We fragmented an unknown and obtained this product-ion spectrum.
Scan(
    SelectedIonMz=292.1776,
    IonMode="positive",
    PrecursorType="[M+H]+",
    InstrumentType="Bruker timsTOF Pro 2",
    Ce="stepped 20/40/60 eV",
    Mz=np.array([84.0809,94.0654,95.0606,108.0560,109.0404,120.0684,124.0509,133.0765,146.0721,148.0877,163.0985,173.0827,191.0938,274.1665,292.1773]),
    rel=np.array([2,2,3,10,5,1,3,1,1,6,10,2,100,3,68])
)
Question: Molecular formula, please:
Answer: C14H21N5O2
Question: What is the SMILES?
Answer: CCC(O)CN1CC(C)(c2nnc(-c3cn(C)cn3)o2)C1
Question: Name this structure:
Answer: (2R)-1-{3-methyl-3-[5-(1-methyl-1H-imidazol-4-yl)-1,3,4-oxadiazol-2-yl]azetidin-1-yl}butan-2-ol
